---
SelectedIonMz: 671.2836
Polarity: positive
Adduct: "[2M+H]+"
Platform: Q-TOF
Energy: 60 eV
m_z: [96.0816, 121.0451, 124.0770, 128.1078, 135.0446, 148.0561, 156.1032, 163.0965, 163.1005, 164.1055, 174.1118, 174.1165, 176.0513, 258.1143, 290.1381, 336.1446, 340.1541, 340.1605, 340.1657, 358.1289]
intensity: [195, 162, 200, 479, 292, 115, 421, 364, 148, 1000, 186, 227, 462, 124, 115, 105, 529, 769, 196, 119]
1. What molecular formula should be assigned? C17H21NO6
2. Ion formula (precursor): C34H43N2O12+
3. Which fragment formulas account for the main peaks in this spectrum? 258.1143 C15H16NO3+, 174.1118 C8H16NO3+, 163.1005 C10H13NO+, 156.1032 C8H14NO2+, 135.0446 C8H7O2+, 128.1078 C7H14NO+, 124.0770 C7H10NO+, 96.0816 C6H10N+
4. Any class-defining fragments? 135.0446 = methylenedioxybenzyl or methoxybenzoyl
5. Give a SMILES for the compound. COCC1(C(=O)O)CCCN(C(=O)Cc2ccc3c(c2)OCO3)C1
6. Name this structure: 1-[2-(1,3-dioxaindan-5-yl)acetyl]-3-(methoxymethyl)piperidine-3-carboxylic acid
